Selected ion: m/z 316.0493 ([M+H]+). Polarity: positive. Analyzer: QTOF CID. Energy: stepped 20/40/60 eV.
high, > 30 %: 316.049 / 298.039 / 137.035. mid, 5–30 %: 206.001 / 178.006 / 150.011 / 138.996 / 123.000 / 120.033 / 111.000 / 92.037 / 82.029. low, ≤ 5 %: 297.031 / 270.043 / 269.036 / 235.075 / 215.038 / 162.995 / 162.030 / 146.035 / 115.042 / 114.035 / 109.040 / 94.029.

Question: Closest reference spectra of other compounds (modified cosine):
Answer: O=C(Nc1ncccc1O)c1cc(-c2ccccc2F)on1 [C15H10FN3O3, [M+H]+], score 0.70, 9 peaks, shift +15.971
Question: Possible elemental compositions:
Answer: C9H14FNO8S (-1.2 ppm), C15H10ClN3O3 (+3.0 ppm), C12H14ClN3O3S (-7.7 ppm), C14H7F2N5S (+9.5 ppm); 72 CHNOPSFCl formulas within 10 ppm
Question: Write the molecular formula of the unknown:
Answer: C15H10ClN3O3
Question: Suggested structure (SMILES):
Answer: c1ccc(-c2cc(C(=O)Nc3cnccc3O)no2)cc1Cl
